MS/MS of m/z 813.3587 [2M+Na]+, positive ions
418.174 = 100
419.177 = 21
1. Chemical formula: C22H25N3O4
2. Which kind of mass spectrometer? Bruker timsTOF Pro 2
3. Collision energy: stepped 20/40/60 eV
4. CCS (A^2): 286.7
